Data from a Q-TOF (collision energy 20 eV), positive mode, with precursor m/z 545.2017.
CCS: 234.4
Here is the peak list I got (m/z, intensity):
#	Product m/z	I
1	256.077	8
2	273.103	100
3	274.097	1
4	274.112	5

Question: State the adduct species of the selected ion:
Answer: [2M+H]+
Question: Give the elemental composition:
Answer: C15H13FN2O2
Question: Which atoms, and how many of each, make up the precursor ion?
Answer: C30H27F2N4O4+
Question: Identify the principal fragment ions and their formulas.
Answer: 273.103 C15H14FN2O2+, 256.077 C15H11FNO2+
Question: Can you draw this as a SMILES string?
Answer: Cc1c(F)cccc1C(=O)Nc1cccc(C(N)=O)c1
Question: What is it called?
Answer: N-(3-carbamoylphenyl)-3-fluoro-2-methylbenzamide
